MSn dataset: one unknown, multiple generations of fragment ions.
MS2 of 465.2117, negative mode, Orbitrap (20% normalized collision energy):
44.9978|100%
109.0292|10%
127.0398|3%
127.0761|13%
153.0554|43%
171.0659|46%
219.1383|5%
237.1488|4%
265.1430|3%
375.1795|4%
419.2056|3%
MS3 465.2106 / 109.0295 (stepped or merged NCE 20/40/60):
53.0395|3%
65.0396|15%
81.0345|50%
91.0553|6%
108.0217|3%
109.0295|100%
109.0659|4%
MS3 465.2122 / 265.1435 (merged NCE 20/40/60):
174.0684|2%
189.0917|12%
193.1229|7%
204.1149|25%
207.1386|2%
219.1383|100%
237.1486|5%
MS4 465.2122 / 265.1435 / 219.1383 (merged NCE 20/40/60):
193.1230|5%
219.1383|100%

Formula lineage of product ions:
C24H33O9-, minus C18H28O7 gives C6H5O2-
C24H33O9-, minus C9H12O5 gives C15H21O4-, minus CH2O2 gives C14H19O2-
What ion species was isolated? [M+HCOO]-
Write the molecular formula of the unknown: C23H32O7
Structure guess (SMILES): CC(O)C(O)C=CC=CC(=O)OC1C=C2COC(=O)C2(O)C2(C)CCCC(C)(C)C12
Exam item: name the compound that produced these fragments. threo-6'-Hydroxyustusolate C
